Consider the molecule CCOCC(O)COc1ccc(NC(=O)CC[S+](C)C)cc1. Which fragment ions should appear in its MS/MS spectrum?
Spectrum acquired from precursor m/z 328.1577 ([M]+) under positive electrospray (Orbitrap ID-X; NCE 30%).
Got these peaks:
s, >30%: 103.0754 [C5H11O2+]	224.1283 [C12H18NO3+]	266.1387 [C14H20NO4+] | m, 5-30%: 57.0335 [C3H5O+]	59.0491 [C3H7O+]	75.0440 [C3H7O2+]	108.0444 [C6H6NO+]	176.0708 [C10H10NO2+]	210.1127 [C11H16NO3+] | w, <5%: 122.0601 [C7H8NO+]	148.0758 [C9H10NO+]	202.0864 [C12H12NO2+]
